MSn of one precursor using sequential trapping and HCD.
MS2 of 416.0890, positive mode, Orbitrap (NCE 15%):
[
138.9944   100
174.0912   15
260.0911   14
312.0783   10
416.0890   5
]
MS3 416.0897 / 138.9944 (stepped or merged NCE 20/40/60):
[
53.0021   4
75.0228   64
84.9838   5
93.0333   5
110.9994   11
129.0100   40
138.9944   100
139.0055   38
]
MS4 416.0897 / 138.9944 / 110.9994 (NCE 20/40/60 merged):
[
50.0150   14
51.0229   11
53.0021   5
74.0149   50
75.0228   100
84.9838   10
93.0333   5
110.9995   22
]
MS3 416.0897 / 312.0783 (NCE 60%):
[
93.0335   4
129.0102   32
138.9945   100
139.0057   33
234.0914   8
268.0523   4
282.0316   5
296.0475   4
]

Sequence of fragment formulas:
C21H19ClNO6+, minus C14H15NO5 gives C7H4ClO+, minus CO gives C6H4Cl+
C21H19ClNO6+, minus C3H4O4 gives C18H15ClNO2+
{"adduct": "[M+H]+", "formula": "C21H18ClNO6", "name": "acemetacin", "smiles": "COc1ccc2c(c1)c(CC(=O)OCC(=O)O)c(C)n2C(=O)c1ccc(Cl)cc1"}
